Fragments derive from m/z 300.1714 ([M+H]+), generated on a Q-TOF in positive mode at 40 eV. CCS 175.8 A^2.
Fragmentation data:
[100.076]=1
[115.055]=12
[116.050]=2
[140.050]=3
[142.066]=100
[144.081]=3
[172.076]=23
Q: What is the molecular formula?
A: C17H21N3O2
Q: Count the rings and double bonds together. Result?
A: 9
Q: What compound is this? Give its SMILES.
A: COc1nc2ccccc2cc1CNCC1CCCNC1=O
